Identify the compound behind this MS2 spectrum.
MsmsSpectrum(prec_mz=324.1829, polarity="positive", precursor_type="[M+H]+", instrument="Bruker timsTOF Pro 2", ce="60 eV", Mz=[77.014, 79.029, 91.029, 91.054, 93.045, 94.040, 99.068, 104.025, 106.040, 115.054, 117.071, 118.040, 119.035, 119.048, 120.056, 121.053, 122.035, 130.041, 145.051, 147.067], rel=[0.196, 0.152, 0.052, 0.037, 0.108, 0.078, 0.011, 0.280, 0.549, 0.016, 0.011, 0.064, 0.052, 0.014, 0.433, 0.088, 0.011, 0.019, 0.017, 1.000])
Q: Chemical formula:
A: C18H21N5O
Q: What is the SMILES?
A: CN(CC1OCCN(C)C1c1ccccc1)c1cnc(C#N)cn1
